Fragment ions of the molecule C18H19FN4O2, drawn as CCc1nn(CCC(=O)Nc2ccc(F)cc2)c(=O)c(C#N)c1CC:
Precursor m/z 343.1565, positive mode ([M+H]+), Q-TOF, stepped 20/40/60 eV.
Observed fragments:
# ABUNDANT (above 30% of base peak)
178.098,232.109
# LESS ABUNDANT (5-30%)
112.056,163.075,166.067
# LOW ABUNDANCE (below 5%)
124.056,148.056,162.067
